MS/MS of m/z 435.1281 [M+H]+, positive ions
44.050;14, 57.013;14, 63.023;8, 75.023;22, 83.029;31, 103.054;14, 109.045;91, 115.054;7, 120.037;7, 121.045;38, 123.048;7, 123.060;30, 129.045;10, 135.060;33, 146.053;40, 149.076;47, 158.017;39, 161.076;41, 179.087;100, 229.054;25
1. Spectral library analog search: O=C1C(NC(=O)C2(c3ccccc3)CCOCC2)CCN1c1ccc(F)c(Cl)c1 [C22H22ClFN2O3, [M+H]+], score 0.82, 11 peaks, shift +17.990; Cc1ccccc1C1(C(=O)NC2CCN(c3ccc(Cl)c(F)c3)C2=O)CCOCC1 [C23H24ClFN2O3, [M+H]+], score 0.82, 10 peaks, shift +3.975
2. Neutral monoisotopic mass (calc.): 434.1209
3. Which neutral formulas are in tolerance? C22H21ClF2N2O3 (-0.1 ppm), C13H26N2O12S (+0.4 ppm), C18H20ClFN8S (+0.9 ppm), C20H26ClF2O4P (-3.9 ppm); 137 CHNOPSFCl formulas within 5 ppm
4. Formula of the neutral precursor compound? C22H21ClF2N2O3
5. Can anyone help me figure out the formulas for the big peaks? 179.087 C11H12FO+, 161.076 C11H10F+, 158.017 C7H6ClFN+, 149.076 C10H10F+, 146.053 C10H7F+, 135.060 C9H8F+, 121.045 C8H6F+, 109.045 C7H6F+
6. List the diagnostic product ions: 109.045 = fluorobenzyl
7. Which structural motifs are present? amide; lactam; benzene ring; aryl fluoride; aryl chloride
8. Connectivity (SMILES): O=C1C(NC(=O)C2(c3ccc(F)cc3)CCOCC2)CCN1c1ccc(Cl)c(F)c1
9. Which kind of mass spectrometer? Orbitrap ID-X, MSn scans merged into one pseudo-MS2
10. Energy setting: stepped or merged NCE 20/30/40/60
